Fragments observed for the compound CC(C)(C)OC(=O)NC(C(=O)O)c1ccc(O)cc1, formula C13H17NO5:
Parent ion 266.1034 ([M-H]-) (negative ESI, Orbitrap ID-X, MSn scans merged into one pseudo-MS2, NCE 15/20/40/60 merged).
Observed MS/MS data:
{"peaks": [[120.045, 100, "C7H6NO-"], [118.030, 53, "C7H4NO-"], [93.035, 36, "C6H5O-"], [192.029, 24, "C9H6NO4-"], [148.040, 23, "C8H6NO2-"], [90.035, 9, "C6H4N-"], [41.998, 3, "CNO-"], [65.040, 3, "C5H5-"]]}
